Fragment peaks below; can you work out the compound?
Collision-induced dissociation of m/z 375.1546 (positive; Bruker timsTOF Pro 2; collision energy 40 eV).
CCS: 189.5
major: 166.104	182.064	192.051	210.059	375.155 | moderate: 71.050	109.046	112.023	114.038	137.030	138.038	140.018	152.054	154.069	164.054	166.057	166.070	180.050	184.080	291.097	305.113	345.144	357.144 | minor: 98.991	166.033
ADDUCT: [M+H]+
FORMULA: C20H23FN2O2S
SMILES: Cc1nc(C2CCCOC2)sc1C(=O)NC1(Cc2ccc(F)cc2)CC1
